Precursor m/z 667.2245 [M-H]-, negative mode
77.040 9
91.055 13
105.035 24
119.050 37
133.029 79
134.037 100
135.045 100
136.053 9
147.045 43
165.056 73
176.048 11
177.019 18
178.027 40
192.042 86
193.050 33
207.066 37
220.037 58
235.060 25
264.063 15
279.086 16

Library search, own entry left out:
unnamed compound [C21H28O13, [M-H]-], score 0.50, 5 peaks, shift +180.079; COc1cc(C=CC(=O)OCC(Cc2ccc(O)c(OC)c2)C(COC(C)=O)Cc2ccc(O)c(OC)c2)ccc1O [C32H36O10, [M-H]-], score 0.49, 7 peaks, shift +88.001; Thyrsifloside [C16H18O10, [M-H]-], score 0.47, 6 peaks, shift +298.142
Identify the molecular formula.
C31H40O16
Top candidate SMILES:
COc1ccc(C=CC(=O)OC2C(C)OC(OC3C=C(CO)C4C(OC5OC(CO)C(O)C(O)C5O)OC=CC34)C(O)C2O)cc1O
Best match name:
Scropheanoside I
MS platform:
Orbitrap ID-X, MSn scans merged into one pseudo-MS2
CE:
NCE 20/30/40/60 merged
